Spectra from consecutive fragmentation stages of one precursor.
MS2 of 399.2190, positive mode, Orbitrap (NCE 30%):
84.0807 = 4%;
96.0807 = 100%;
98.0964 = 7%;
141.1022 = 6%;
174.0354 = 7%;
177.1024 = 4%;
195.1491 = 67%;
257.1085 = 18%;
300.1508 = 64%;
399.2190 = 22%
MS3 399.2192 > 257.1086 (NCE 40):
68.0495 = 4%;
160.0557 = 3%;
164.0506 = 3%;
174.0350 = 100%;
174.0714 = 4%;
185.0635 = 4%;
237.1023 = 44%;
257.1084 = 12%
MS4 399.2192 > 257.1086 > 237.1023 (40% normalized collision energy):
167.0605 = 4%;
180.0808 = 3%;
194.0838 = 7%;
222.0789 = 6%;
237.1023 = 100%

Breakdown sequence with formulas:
C22H28FN4O2+ -(C7H14N2O)-> C15H14FN2O+ -(FH)-> C15H13N2O+
Determine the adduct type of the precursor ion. [M+H]+
Formula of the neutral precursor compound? C22H27FN4O2
Enter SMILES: c12cc(F)c(C(=O)N(C)C3CCN(CC(=O)N4CCCC4)CC3)cc1cccn2
